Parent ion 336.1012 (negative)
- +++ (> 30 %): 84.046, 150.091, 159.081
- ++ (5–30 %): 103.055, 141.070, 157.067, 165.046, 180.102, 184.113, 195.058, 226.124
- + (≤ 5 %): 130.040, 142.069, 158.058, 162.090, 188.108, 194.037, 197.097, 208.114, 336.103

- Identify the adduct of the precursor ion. [M-H]-
- Possible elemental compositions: C17H20ClNO4 (+1.2 ppm), C15H16F5NO2 (-4.9 ppm), C9H21ClFN3O7 (+9.7 ppm); 68 CHNOPSFCl formulas within 10 ppm
- Chemical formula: C17H20ClNO4
- Assign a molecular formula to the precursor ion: C17H19ClNO4-
- Equivalents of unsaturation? 8
- Present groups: carboxylic acid; amide; benzene ring; aryl chloride
- Structure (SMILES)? O=C(O)C1(C(=O)NCC2(c3ccccc3Cl)CCOCC2)CC1
- Proper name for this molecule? 1-({[4-(2-chlorophenyl)oxan-4-yl]methyl}carbamoyl)cyclopropane-1-carboxylic acid
- Instrument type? Bruker timsTOF Pro 2
- Which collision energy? 40 eV
- CCS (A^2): 178.3
